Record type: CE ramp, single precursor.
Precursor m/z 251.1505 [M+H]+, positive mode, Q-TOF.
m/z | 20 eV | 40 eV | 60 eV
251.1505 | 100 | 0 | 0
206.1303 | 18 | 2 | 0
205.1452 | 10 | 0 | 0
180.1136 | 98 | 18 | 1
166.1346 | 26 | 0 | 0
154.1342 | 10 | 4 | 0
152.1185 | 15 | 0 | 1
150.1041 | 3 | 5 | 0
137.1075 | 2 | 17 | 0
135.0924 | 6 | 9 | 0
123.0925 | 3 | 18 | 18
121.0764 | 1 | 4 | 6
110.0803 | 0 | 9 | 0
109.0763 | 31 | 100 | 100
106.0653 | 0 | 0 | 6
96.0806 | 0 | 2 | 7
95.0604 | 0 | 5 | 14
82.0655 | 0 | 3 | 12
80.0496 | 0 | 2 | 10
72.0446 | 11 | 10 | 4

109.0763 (C6H9N2+) becomes the base peak at high energy, while 251.1505 (C12H19N4O2+) holds that role at low energy.
Can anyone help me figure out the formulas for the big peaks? 206.1303 C11H16N3O+, 205.1452 C11H17N4+, 180.1136 C9H14N3O+, 166.1346 C9H16N3+, 152.1185 C8H14N3+, 137.1075 C8H13N2+, 123.0925 C7H11N2+, 109.0763 C6H9N2+
Molecular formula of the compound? C12H18N4O2
What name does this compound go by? 3-{1-methyl-1H,4H,5H,6H,7H,8H-pyrazolo[4,3-c]azepine-5-carbonyl}azetidin-3-ol
Structure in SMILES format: Cn1ncc2c1CCCN(C(=O)C1(O)CNC1)C2
